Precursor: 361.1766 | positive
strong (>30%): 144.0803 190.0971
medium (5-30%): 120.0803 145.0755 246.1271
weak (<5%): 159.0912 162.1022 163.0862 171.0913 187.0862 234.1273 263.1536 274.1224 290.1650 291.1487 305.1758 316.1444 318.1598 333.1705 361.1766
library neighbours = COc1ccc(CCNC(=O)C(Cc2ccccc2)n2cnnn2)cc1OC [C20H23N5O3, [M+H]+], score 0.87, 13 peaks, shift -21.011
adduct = [M+H]+
neutral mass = 360.1699
formula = C20H20N6O
precursor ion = C20H21N6O+
fragments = 171.0913 C11H11N2+; 144.0803 C10H10N+; 120.0803 C8H10N+
smiles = O=C(NCCc1c[nH]c2ccccc12)C(Cn1cnnn1)c1ccccc1
instrument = Orbitrap ID-X
collision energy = NCE 15
